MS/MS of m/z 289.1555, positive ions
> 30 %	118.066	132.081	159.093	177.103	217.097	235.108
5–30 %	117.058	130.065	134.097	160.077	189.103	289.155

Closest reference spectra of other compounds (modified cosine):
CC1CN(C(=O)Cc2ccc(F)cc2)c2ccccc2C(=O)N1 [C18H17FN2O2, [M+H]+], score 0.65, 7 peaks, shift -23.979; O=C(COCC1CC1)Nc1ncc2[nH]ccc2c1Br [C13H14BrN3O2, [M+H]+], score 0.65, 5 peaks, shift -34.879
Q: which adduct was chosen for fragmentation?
[M+H]+
Possible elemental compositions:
C16H20N2O3 (+2.9 ppm), C12H24F3O2P (+5.6 ppm), C10H21N6O2P (+6.5 ppm); 21 CHNOPSFCl formulas within 10 ppm
Neutral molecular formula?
C16H20N2O3
In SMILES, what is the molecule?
CC1CN(C(=O)COCC2CC2)c2ccccc2C(=O)N1
Which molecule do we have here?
1-[2-(cyclopropylmethoxy)acetyl]-3-methyl-2,3,4,5-tetrahydro-1H-1,4-benzodiazepin-5-one
Instrument:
Bruker timsTOF Pro 2
Energy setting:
20/40/60 eV combined
CCS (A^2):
163.8
